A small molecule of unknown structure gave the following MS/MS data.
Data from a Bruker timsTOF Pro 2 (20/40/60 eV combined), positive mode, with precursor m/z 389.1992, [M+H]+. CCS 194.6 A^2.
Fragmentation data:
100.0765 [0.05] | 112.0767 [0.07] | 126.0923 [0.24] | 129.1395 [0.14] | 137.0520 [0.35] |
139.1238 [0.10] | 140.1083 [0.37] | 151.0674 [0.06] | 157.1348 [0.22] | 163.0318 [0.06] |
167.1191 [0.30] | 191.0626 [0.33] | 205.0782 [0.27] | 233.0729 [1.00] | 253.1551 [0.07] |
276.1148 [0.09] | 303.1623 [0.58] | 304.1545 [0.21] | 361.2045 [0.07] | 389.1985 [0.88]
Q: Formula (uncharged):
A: C20H25FN4O3
Q: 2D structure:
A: CCN1CCN(C(=O)CCCc2nc(-c3ccc(F)cc3)no2)C(C)(C)C1=O
